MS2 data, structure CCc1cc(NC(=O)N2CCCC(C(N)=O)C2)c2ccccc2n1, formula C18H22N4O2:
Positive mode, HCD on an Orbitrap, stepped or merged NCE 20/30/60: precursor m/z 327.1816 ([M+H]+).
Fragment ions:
> 30 %: 199.0865 [C12H11N2O+] | 5–30 %: 84.0806 [C5H10N+],129.1019 [C6H13N2O+],167.1178,184.0630 [C11H8N2O+],327.1807 [C18H23N4O2+] | ≤ 5 %: 82.0285 [C4H4NO+],112.0755 [C6H10NO+]
